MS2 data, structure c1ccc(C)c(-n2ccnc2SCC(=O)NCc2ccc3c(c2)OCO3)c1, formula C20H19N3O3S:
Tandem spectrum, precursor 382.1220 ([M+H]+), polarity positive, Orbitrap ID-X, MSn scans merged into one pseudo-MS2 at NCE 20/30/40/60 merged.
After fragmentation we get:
51.023 [0.186]; 77.038 [0.082] "C6H5+"; 95.049 [0.074] "C6H7O+"; 135.044 [1.000] "C8H7O2+"; 144.081 [0.197]; 203.064 [0.095] "C11H11N2S+"
231.059 [0.641] "C12H11N2OS+"; 382.122 [0.373] "C20H20N3O3S+"
